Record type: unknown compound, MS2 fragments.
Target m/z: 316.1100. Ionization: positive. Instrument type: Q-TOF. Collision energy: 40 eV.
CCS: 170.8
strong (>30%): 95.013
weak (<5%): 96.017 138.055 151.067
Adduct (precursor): [M+H]+. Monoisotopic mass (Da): 315.1019. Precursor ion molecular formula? C16H15FN3O3+. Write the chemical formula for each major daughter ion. 151.067 C8H8FN2+, 95.013 C5H3O2+. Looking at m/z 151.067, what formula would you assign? C8H8FN2+. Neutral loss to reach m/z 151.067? C8H7NO3. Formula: C16H14FN3O3. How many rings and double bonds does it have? 11. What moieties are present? amide, benzene ring, furan, aryl fluoride. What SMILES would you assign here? c1occc1C(=O)NC(C)c1nc(-c2ccc(C)cc2F)no1.
